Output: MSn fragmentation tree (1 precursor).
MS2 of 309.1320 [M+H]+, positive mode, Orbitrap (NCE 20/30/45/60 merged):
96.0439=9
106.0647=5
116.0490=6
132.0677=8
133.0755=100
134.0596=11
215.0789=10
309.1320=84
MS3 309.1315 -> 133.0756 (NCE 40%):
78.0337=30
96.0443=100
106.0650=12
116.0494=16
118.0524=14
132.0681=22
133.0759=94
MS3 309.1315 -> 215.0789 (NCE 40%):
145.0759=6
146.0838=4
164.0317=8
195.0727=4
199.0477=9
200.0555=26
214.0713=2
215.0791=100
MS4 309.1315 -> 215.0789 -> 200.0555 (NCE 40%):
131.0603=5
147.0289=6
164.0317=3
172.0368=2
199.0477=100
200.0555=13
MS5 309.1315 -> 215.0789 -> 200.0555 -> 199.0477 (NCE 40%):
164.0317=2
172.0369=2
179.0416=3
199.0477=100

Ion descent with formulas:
C15H16F3N4+ -(C7H7F3N2)-> C8H9N2+
C15H16F3N4+ -(C5H6N2)-> C10H10F3N2+ -(CH3)-> C9H7F3N2+ -(H)-> C9H6F3N2+
FORMULA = C15H15F3N4
SMILES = CN(c1ccc(C(F)(F)F)cn1)C1CN(c2ccccn2)C1
NAME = N-methyl-N-[1-(pyridin-2-yl)azetidin-3-yl]-5-(trifluoromethyl)pyridin-2-amine
